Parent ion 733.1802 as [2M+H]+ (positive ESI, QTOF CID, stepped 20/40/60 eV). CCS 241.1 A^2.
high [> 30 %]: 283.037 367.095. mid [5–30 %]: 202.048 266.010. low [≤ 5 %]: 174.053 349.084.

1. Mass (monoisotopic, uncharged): 366.0861
2. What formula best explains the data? C14H17F3N2O4S
3. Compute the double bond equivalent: 6
